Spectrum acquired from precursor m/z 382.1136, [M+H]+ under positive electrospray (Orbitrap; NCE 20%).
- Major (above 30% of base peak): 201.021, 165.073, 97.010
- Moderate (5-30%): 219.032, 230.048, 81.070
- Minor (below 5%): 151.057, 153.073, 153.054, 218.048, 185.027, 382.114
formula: C18H23NO4S2
rdbe: 8
smiles: COc1ccc(S(=O)(=O)NCC2(c3cccs3)CCCC2)c(OC)c1
